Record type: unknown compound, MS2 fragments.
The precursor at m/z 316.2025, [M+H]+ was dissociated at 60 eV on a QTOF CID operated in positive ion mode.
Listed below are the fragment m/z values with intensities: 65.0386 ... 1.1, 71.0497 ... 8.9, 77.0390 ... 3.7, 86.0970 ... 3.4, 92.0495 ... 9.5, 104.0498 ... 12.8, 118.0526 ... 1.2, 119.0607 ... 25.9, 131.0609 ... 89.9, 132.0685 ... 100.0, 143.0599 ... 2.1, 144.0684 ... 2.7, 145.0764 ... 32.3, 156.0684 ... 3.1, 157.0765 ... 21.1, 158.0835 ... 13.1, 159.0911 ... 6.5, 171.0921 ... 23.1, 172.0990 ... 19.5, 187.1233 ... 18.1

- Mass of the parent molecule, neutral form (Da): 315.1947
- Mass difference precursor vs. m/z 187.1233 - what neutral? C6H11NO2
- What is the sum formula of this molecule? C18H25N3O2
- Suggested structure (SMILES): CCC(C)C(NC(=O)CC1CCCO1)c1nc2ccccc2[nH]1
